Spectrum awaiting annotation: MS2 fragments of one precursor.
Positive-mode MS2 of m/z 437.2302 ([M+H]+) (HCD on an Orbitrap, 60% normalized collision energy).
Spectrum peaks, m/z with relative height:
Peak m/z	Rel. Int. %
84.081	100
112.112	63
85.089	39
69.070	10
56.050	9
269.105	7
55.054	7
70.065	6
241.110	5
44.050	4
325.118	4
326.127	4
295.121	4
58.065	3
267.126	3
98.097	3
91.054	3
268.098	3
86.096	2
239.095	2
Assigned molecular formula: C23H28N6O3. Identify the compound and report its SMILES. Cc1cn2c3c(=O)n(C)c(=O)n(C)c3nc2n1-c1ccc(OCCN2CCCCC2)cc1.
